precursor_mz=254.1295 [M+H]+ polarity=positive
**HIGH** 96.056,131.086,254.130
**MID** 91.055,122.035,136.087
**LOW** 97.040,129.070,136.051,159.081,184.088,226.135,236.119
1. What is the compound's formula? C15H15N3O
2. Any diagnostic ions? 91.055 = benzyl/tropylium
3. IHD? 10
4. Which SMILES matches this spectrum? O=C(Nc1cnccn1)C(c1ccccc1)C1CC1
5. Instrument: Bruker timsTOF Pro 2
6. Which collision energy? 20 eV
7. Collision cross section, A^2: 163.8
